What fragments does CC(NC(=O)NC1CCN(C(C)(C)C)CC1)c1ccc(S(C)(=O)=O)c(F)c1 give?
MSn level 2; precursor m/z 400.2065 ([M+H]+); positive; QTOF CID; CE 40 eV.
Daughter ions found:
84.082: 100%; 101.108: 66%; 127.087: 36%; 201.038: 2%; 344.145: 6%; 400.208: 2%
